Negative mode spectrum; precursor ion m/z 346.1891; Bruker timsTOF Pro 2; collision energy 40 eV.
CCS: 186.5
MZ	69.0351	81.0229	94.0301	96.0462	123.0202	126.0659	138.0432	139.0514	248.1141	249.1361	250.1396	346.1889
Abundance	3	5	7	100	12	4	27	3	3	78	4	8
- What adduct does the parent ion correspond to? [M-H]-
- Monoisotopic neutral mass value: 347.1957
- Suggest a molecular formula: C17H25N5O3
- Best-matching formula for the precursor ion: C17H24N5O3-
- Exercise: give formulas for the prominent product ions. 249.1361 C12H17N4O2-; 123.0202 C5H3N2O2-; 96.0462 C5H6NO-
- Output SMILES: Cc1noc(C)c1C(=O)NC1CCCCC1Cc1nn(C)c(=O)n1C
